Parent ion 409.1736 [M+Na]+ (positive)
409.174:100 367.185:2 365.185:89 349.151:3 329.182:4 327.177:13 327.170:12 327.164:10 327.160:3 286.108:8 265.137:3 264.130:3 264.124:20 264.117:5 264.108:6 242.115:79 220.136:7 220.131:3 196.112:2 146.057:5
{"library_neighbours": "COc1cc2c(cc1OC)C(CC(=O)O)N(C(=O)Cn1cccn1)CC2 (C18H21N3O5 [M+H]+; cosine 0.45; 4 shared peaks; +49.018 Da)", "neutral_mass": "386.1842", "candidate_formulas": "C21H26N2O5 (+0.5 ppm), C11H24F2N8O5 (+1.6 ppm), C22H22N6O (-2.9 ppm), C21H29ClF2O2 (+5.1 ppm), C13H27FN4O8 (+8.0 ppm); 88 CHNOPSFCl formulas within 10 ppm", "formula": "C21H26N2O5", "fragments": "365.185 C20H26N2NaO3+; 327.170 C19H23N2O3+; 264.124 C14H18NO4+; 242.115 C13H17NNaO2+; 220.136 C13H18NO2+", "smiles": "COc1cc2c(cc1OC)C(CC(=O)O)N(Cc1noc3c1CCCC3)CC2", "instrument": "Bruker timsTOF Pro 2", "collision_energy": "20 eV", "ccs": "202.2"}
